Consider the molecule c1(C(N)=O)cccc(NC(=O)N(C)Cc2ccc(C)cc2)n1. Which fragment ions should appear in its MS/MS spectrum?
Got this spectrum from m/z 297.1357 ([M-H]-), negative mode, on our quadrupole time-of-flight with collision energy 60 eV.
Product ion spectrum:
mz[91.030] = 1000 <C5H3N2->
mz[116.051] = 68 <C8H6N->
mz[119.027] = 83
Collision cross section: 178.7
